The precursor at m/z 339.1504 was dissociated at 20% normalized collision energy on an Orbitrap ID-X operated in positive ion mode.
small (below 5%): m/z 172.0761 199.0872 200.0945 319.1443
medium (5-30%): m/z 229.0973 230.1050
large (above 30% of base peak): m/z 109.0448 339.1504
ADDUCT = [M+H]+
FORMULA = C20H19FN2O2
FRAGMENTS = 319.1443 C20H19N2O2+; 230.1050 C13H14N2O2+; 229.0973 C13H13N2O2+; 109.0448 C7H6F+
DIAGNOSTIC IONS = 109.0448 = fluorobenzyl
RDBE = 12
GROUPS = benzene ring; pyridine; morpholine; aryl fluoride
SMILES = c1cc(F)ccc1COc1cccc2ccc(N3CCOCC3)nc12
